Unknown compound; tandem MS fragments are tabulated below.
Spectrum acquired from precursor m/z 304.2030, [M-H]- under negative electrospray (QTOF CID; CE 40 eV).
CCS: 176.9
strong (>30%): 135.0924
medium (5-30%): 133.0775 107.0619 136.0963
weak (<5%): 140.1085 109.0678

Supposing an [M-H]- ion, M works out to 304.2030 + 1.0073 = 305.2103 Da.
Accurate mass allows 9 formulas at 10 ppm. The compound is C17H27N3O2 (-0.2 ppm, 6 rings plus double bonds).
Taking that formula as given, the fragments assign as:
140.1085 C8H14NO-, loss of C9H12N2O
135.0924 C8H11N2-, loss of C9H15NO2
133.0775 C8H9N2-, loss of C9H17NO2
107.0619 C6H7N2-, loss of C11H19NO2
Fragments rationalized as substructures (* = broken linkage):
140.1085 *NCC1CCCC(CO)C1
135.0924 *c1c(CC)ncnc1CC
133.0775 *c1c(CC)ncnc1CC
Note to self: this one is CCc1ncnc(CC)c1C(=O)NCC1CCCC(CO)C1, C17H27N3O2.
